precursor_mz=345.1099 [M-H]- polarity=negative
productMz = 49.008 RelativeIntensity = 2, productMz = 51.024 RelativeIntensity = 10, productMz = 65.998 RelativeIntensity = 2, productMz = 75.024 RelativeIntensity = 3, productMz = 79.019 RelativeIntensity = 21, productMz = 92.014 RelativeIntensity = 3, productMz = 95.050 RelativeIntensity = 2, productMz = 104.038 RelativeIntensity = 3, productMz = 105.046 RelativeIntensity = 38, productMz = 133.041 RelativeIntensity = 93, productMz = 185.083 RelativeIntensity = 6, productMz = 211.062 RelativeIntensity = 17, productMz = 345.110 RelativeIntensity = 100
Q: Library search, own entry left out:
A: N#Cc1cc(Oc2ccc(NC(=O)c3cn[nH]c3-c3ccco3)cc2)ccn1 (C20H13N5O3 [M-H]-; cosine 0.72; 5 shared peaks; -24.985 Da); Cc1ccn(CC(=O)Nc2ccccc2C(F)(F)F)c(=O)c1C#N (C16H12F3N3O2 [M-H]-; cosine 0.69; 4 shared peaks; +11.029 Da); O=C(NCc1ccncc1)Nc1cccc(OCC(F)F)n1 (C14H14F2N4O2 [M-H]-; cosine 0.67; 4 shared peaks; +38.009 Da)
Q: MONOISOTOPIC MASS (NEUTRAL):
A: 346.1178
Q: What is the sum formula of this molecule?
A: C18H14N6O2
Q: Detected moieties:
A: amide; aniline nitrogen; benzene ring; furan; pyrazole; pyrimidine
Q: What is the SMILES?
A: O=C(Nc1ccc(Nc2ncccn2)cc1)c1cn[nH]c1-c1ccco1
Q: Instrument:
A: Orbitrap ID-X, MSn scans merged into one pseudo-MS2
Q: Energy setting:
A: NCE 20/40/45/60 merged
